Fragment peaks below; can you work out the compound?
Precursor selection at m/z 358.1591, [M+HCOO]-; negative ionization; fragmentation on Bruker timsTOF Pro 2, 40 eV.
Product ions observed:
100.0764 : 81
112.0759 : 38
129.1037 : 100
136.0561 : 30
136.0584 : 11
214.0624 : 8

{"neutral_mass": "313.1602", "precursor_ion": "C16H22F2N3O4-", "fragments": "136.0561 C8H7FN-; 129.1037 C6H13N2O-; 112.0759 C6H10NO-; 100.0764 C5H10NO-", "formula": "C15H21F2N3O2", "groups": "amide, urea, benzene ring, aryl fluoride", "smiles": "CC(C)NC(=O)CCNC(=O)NCCc1ccc(F)cc1F"}
